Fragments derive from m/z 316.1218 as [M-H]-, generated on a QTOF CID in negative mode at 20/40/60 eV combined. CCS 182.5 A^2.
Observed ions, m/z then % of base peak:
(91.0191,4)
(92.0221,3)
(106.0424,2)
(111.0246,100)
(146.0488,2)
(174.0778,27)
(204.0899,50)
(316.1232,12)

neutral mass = 317.1288
candidate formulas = C16H20N3O2P (-0.7 ppm), C15H16FN5O2 (+0.9 ppm), C9H18F3N5O4 (-6.3 ppm), C10H22F2N3O4P (-8.0 ppm); 41 CHNOPSFCl formulas within 10 ppm
formula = C15H16FN5O2
smiles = Cc1cc(NCC(O)COc2cccc(F)c2)n2ncnc2n1
